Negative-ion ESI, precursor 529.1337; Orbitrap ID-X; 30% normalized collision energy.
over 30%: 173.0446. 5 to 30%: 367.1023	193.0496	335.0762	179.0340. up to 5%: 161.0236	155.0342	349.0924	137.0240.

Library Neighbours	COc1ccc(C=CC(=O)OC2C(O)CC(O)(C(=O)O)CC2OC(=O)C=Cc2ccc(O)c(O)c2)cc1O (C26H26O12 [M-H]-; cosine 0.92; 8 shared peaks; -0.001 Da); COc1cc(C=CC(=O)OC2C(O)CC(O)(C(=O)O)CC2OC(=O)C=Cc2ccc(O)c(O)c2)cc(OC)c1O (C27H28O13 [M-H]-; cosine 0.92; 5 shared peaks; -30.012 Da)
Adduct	[M-H]-
Neutral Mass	530.1424
Candidate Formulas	C22H26Cl2F2N6O3 (-0.3 ppm), C25H24ClF5N2O3 (+2.7 ppm), C26H26O12 (-2.7 ppm), C18H26F4N6O4S2 (+3.1 ppm), C19H25ClF5N6O2P (+4.6 ppm); 299 CHNOPSFCl formulas within 5 ppm
Formula	C26H26O12
Fragments	367.1023 C17H19O9-; 335.0762 C16H15O8-; 193.0496 C10H9O4-; 179.0340 C9H7O4-; 173.0446 C7H9O5-
Diagnostic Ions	179.0340 = caffeate
Np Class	Shikimates and Phenylpropanoids > Phenylpropanoids (C6-C3) > Cinnamic acids and derivatives
Groups	carboxylic acid; ester; phenol; alcohol; methoxy; benzene ring
Smiles	COc1cc(C=CC(=O)OC2CC(O)(C(=O)O)CC(O)C2OC(=O)C=Cc2ccc(O)c(O)c2)ccc1O
Name	4-Caffeoyl-5-feruloylquinic acid
Reported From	Coffea canephora
